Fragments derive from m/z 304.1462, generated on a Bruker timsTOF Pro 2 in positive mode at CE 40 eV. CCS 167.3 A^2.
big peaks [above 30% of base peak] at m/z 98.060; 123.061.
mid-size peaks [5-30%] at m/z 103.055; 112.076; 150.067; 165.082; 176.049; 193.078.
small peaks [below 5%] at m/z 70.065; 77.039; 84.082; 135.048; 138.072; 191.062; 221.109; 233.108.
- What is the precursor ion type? [M+H]+
- Formula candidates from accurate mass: C11H21F4N3S (-1.0 ppm), C10H24Cl2FN5 (-1.2 ppm), C16H18FN3O2 (+2.0 ppm), C15H23ClFNO2 (-4.0 ppm), C9H23FN3O5P (+9.9 ppm); 28 CHNOPSFCl formulas within 10 ppm
- What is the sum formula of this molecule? C16H18FN3O2
- Compound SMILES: Cc1cccc(Cc2noc(C3(C)CCC(=O)NC3)n2)c1F
